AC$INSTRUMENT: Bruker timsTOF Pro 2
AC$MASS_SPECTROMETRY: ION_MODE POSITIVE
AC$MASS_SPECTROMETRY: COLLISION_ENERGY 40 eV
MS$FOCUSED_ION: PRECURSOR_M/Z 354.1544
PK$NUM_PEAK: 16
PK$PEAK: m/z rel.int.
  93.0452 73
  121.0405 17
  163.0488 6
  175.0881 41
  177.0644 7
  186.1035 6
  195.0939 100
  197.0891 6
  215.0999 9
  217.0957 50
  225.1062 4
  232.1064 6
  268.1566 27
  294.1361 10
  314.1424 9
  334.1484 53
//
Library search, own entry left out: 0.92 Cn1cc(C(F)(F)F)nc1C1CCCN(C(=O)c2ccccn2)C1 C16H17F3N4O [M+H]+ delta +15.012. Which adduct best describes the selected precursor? [M+H]+. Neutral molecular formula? C16H18F3N5O. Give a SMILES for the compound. Cc1cnc(C(=O)N2CCCC(c3nc(C(F)(F)F)cn3C)C2)cn1.
